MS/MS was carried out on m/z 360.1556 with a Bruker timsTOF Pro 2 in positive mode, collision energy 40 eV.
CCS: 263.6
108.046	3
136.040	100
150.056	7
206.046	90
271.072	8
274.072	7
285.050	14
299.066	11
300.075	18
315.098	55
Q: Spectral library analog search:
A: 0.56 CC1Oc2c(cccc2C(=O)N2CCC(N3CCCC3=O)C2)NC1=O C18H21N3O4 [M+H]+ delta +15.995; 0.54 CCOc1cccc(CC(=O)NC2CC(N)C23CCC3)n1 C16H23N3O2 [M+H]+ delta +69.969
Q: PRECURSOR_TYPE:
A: [M+H]+
Q: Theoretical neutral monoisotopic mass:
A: 359.1481
Q: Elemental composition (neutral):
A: C18H21N3O5
Q: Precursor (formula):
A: C18H22N3O5+
Q: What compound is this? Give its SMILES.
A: COc1ccc(C(=O)Nc2cc(OC)c(OC)cc2C(=O)N(C)C)cn1
